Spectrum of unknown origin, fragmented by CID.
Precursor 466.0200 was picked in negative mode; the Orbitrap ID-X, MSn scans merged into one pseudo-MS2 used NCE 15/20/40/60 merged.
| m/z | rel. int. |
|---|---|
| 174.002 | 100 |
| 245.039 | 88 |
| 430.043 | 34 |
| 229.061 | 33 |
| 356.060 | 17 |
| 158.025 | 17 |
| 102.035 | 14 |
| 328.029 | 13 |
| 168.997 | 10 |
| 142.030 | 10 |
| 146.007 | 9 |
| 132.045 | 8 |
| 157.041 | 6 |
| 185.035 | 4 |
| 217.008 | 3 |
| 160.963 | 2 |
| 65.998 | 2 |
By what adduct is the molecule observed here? [M+Cl]-. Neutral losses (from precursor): ClH (hydrogen chloride) to 430.043. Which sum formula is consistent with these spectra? C20H15ClFN3O3S. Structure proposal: CCn1c(SCC(=O)Nc2ccc(F)c(Cl)c2)nc2c(oc3ccccc32)c1=O.
